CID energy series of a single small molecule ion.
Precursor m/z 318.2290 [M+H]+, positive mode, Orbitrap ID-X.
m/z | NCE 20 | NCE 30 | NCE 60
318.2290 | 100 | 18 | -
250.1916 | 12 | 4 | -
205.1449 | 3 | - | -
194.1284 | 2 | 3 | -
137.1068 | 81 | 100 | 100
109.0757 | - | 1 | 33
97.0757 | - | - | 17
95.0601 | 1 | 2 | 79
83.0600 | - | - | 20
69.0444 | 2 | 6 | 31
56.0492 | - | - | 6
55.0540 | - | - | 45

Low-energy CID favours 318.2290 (C17H28N5O+), whereas high-energy CID favours 137.1068 (C8H13N2+).
Major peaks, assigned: 250.1916 C14H24N3O+; 137.1068 C8H13N2+; 109.0757 C6H9N2+; 97.0757 C5H9N2+; 95.0601 C5H7N2+; 83.0600 C4H7N2+; 69.0444 C3H5N2+; 55.0540 C4H7+
Candidate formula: C17H27N5O
Assigned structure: CC(C)c1cnn(C)c1CNC1CC(Cn2ccnc2)CC1O
